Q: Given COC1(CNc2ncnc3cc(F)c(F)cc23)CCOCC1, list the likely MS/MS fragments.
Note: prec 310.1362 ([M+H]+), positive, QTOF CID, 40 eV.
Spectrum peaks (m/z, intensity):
77.040|49
79.055|80
97.066|435
165.026|72
167.042|100
182.053|1000
194.054|260
206.053|41
207.073|23
220.068|20
221.089|23
231.073|47
248.100|113
250.079|45
278.111|171
CCS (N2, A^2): 171.0
